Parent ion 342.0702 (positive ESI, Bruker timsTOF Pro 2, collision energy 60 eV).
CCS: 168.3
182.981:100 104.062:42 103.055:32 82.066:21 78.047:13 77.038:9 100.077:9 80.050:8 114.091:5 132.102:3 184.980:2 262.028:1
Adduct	[M+H]+
Neutral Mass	341.0627
Formula	C15H20BrNO3
Groups	amide, alcohol, methoxy, benzene ring, pyrrolidine, aryl bromide
Smiles	c1(Br)cccc(CC(=O)N2CC(OC)CC2CO)c1C
